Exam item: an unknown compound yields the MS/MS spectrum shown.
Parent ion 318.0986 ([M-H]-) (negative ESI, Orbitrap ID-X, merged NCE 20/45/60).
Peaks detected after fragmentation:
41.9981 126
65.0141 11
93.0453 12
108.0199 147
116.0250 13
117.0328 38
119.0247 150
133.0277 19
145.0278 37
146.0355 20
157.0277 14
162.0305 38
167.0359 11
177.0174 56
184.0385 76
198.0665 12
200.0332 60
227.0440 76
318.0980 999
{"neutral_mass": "319.1069", "precursor_ion": "C17H12N5O2-", "fragments": "227.0440 C10H5N5O2-; 162.0305 C7H4N3O2-; 145.0278 C7H3N3O-; 117.0328 C6H3N3-; 41.9981 CNO-", "diagnostic_ions": "41.9981 = cyanate", "formula": "C17H13N5O2", "rdbe": "14", "class": "Organooxygen compounds / Ethers", "groups": "benzene ring, pyridine, pyrazole, pyrimidine", "smiles": "O=c1nc(Oc2cnn(Cc3ccccc3)c2)[nH]c2cnccc12"}
